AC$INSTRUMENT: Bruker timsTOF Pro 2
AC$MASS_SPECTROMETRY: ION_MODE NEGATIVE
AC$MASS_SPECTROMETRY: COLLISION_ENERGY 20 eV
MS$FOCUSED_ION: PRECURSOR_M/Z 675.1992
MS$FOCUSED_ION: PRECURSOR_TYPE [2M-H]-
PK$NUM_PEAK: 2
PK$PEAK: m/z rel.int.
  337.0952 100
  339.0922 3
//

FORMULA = C12H17F3N4O2S
